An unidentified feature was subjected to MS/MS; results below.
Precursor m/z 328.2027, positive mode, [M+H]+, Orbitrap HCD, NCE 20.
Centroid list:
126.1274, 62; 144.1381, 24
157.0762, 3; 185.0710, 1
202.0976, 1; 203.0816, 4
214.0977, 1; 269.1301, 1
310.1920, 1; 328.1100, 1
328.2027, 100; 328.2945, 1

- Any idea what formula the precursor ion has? C19H26N3O2+
- Major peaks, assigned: 203.0816 C11H11N2O2+, 144.1381 C8H18NO+, 126.1274 C8H16N+
- Molecular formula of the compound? C19H25N3O2
- What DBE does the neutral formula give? 9
- Output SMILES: CCC1(CO)CCN(C(=O)Cc2ccn(-c3ccccc3)n2)CC1
